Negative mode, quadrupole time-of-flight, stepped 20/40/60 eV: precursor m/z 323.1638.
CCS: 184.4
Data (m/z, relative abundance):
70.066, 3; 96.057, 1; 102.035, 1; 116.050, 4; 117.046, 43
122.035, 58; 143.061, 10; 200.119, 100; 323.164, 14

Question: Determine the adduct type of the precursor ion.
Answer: [M-H]-
Question: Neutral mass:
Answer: 324.1699
Question: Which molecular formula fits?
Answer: C17H20N6O
Question: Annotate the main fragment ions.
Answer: 200.119 C12H14N3-; 143.061 C9H7N2-; 122.035 C5H4N3O-; 117.046 C7H5N2-; 116.050 C8H6N-
Question: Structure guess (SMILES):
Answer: N#Cc1ccccc1N1CCCN(C(=O)NCc2cc[nH]n2)CC1
Question: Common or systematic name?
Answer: 4-(2-cyanophenyl)-N-[(1H-pyrazol-3-yl)methyl]-1,4-diazepane-1-carboxamide
